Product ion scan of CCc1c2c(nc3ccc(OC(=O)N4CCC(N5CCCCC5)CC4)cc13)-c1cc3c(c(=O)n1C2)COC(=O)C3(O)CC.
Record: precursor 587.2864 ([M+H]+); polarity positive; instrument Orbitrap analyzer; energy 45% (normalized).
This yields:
67.0539: 20 "C5H7+", 84.0804: 35 "C5H10N+", 86.0961: 19 "C5H12N+", 98.0961: 13 "C6H12N+", 110.0598: 41 "C6H8NO+", 112.0754: 5 "C6H10NO+", 124.1118: 100 "C8H14N+", 167.1178: 81 "C9H15N2O+", 195.1493: 18 "C11H19N2O+", 331.1450: 18 "C21H19N2O2+", 375.1340: 5 "C22H19N2O4+", 458.2104: 5
